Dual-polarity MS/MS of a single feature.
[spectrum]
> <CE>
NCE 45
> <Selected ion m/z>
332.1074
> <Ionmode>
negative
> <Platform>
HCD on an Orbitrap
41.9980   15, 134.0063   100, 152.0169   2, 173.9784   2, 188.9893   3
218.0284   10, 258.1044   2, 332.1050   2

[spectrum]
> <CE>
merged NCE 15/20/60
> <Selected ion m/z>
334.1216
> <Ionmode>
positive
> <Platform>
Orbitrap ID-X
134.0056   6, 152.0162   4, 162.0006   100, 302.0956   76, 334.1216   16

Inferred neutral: 333.1147 from 332.1074 as [M-H]-, 333.1143 from 334.1216 as [M+H]+
Question: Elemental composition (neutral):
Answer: C16H19N3O3S
Question: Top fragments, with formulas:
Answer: from the [M-H]- precursor, 41.9980 CNO-
Question: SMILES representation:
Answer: C(NC(=O)c1ccc2ncsc2c1)C1CCN(C(=O)OC)CC1
